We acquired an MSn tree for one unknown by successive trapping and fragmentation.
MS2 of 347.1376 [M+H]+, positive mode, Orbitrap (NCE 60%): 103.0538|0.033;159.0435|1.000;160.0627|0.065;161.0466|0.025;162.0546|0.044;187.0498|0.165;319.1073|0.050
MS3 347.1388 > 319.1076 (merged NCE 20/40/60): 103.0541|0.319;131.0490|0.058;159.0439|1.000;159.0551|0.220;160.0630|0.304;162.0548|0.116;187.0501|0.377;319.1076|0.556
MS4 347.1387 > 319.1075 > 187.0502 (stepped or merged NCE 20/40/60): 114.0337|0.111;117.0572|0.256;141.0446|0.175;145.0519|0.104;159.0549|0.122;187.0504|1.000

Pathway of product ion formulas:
C21H19N2O3+ -(C2H4)-> C19H15N2O3+ -(C9H8O)-> C10H7N2O2+
- what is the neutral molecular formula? C21H18N2O3
- Give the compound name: N-(8-ethoxyquinolin-5-yl)-3-methyl-1-benzofuran-2-carboxamide
- What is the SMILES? CCOc1ccc(NC(=O)c2oc3ccccc3c2C)c2cccnc12
